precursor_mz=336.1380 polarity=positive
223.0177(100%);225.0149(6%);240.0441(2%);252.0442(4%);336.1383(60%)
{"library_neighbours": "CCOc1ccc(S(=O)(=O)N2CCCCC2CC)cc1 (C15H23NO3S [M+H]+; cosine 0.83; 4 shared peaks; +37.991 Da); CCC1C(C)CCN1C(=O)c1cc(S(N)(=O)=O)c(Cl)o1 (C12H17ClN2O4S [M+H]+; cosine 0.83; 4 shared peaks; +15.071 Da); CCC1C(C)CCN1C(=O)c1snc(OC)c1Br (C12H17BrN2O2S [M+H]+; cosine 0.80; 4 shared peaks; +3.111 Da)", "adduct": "[M+H]+", "candidate_formulas": "C16H21N3O3S (+1.1 ppm), C13H22FN3O4S (-2.3 ppm), C11H22ClN7OS (+3.6 ppm), C21H18FNO2 (-4.3 ppm), C8H20ClF2N7O3 (+6.9 ppm); 56 CHNOPSFCl formulas within 10 ppm", "formula": "C16H21N3O3S", "fragments": "252.0442 C10H10N3O3S+, 223.0177 C9H7N2O3S+", "name": "1-{3-methanesulfonylimidazo[1,5-a]pyridine-1-carbonyl}-2-(propan-2-yl)pyrrolidine", "smiles": "CC(C)C1CCCN1C(=O)c1nc(S(C)(=O)=O)n2ccccc12", "instrument": "Bruker timsTOF Pro 2", "collision_energy": "20 eV", "ccs": "178.1"}
